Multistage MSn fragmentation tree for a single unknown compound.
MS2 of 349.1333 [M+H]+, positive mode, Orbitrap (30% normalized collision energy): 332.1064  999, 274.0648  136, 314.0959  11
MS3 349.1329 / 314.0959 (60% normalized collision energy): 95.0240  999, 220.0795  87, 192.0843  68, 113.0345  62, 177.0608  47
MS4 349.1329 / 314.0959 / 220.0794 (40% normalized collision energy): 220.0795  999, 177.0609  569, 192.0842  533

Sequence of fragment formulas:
C16H21N4O3S+, minus H5NO gives C16H16N3O2S+, minus C4H2N2O gives C12H14NOS+
Q: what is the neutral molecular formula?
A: C16H20N4O3S
Q: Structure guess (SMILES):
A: CC1(C)Cc2c(sc(NC(=O)c3ccn[nH]3)c2C(N)=O)C(C)(C)O1
